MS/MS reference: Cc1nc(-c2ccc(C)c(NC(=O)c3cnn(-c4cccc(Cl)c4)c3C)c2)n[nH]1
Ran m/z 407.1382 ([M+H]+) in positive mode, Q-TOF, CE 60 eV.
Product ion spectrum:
111.000 [77] C6H4Cl+, 128.050 [46], 129.058 [33], 131.066 [54], 150.011 [113], 152.027 [150], 155.061 [105] C10H7N2+, 156.069 [147] C10H8N2+, 164.027 [99], 167.036 [60], 179.010 [62], 184.064 [126], 189.114 [31] C10H13N4+, 191.038 [61] C10H8ClN2+, 193.053 [31] C10H10ClN2+, 215.093 [46] C11H11N4O+, 219.033 [999] C11H8ClN2O+
